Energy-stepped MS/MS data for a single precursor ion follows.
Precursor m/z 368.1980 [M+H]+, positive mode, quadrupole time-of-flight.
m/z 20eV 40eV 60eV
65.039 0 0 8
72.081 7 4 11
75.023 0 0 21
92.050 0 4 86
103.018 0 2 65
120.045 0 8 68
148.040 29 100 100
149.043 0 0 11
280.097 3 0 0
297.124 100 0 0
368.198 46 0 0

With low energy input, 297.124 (C17H17N2O3+) is the prominent product ion; with high energy input, 148.040 (C8H6NO2+) is.
formula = C21H25N3O3
smiles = C1CCCN1C(CNC(=O)c1cccc(C(N)=O)c1)c1cccc(OC)c1
